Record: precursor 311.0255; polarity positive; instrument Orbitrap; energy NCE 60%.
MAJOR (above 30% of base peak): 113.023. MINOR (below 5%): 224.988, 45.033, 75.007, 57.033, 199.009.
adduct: [M+H]+
formula: C13H11ClN2O3S
smiles: Cc1ccc(Cl)c2sc(NC(=O)C3=COCCO3)nc12
